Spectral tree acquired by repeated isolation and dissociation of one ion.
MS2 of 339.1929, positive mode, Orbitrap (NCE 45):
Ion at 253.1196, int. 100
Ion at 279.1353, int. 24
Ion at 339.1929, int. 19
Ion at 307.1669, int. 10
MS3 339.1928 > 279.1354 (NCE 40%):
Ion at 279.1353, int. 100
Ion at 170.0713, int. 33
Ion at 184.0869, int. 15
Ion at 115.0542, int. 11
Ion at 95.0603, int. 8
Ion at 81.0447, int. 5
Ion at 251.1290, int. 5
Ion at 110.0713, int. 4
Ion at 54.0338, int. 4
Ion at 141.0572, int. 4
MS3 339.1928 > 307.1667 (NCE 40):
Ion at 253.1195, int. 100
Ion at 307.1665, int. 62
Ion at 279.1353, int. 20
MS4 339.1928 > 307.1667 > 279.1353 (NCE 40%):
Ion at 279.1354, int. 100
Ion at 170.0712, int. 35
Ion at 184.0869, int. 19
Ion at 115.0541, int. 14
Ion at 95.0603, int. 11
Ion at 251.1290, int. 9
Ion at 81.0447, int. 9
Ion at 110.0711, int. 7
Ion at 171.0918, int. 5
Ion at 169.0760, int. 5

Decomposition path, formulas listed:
C18H23N6O+ -(C3H8O)-> C15H15N6+
C18H23N6O+ -(CH4O)-> C17H19N6+ -(C2H4)-> C15H15N6+
ADDUCT	[M+H]+
FORMULA	C18H22N6O
SMILES	COC1CCN(c2nnc(-c3cc(-c4ccccc4)n[nH]3)n2C)CC1
